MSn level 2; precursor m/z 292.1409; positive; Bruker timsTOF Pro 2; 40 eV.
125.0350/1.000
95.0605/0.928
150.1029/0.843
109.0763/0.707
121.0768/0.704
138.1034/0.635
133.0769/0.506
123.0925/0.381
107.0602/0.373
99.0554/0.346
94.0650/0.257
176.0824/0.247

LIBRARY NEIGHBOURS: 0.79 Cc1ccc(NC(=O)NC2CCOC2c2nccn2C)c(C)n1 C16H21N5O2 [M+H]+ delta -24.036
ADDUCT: [M+H]+
FORMULA: C13H17N5O3
FRAGMENTS: 150.1029 C8H12N3+, 138.1034 C7H12N3+, 133.0769 C8H9N2+, 125.0350 C5H5N2O2+, 123.0925 C7H11N2+, 121.0768 C7H9N2+, 109.0763 C6H9N2+, 95.0605 C5H7N2+
SMILES: Cc1cc(NC(=O)NC2CCOC2c2cnn(C)c2)no1
